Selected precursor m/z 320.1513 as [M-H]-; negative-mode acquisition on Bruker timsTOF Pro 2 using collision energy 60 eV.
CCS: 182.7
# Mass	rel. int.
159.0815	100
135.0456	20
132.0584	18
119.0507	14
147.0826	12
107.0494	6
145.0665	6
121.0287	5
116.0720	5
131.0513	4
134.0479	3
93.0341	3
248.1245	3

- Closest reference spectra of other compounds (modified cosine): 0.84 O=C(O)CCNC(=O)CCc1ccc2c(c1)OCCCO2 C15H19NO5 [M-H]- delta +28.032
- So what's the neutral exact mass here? 321.1576
- Possible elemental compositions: C17H23NO5 (+3.0 ppm), C7H22ClF2N9O (-5.6 ppm), C12H23F4NO4 (+7.0 ppm); 25 CHNOPSFCl formulas within 10 ppm
- Formula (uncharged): C17H23NO5
- Inferred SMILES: C1COc2ccc(CCC(=O)N(CC)CCC(=O)O)cc2OC1
- Identified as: 3-[3-(3,4-dihydro-2H-1,5-benzodioxepin-7-yl)-N-ethylpropanamido]propanoic acid
